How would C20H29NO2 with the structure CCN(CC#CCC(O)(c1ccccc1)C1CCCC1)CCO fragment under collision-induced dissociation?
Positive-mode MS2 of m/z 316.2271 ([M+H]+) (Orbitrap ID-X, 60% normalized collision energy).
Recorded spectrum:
mass_to_charge = [58.0649, 69.0695, 72.0804, 79.0539, 88.0753, 91.0539, 102.0910, 107.0488, 115.0539, 129.0695, 141.0696, 157.1009]
rel_int = [30, 16, 16, 22, 20, 100, 75, 21, 19, 67, 23, 15]
